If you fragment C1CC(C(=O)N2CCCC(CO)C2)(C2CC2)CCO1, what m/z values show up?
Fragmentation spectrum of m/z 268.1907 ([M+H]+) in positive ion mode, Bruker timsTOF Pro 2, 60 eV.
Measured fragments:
  [65.0386, 0.13] = C5H5+
  [67.0544, 0.39] = C5H7+
  [69.0699, 0.04] = C5H9+
  [77.0391, 0.56] = C6H5+
  [79.0542, 1.00] = C6H7+
  [80.0507, 0.04] = C5H6N+
  [81.0701, 0.56] = C6H9+
  [82.0661, 0.03] = C5H8N+
  [83.0496, 0.20] = C5H7O+
  [91.0545, 0.41] = C7H7+
  [92.0625, 0.03] = C7H8+
  [93.0686, 0.08] = C7H9+
  [94.0639, 0.04] = C6H8N+
  [95.0857, 0.27] = C7H11+
  [96.0815, 0.05] = C6H10N+
  [105.0691, 0.06] = C8H9+
Collision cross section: 157.9
